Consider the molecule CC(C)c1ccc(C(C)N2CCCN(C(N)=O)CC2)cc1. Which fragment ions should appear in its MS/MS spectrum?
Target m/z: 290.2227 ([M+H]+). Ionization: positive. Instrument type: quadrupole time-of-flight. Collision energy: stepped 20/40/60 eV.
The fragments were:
91.0551 99
101.1082 607
105.0705 180
117.0706 106
119.0864 96
132.0942 52
144.1138 74
147.1174 999
247.2179 34
290.2230 21
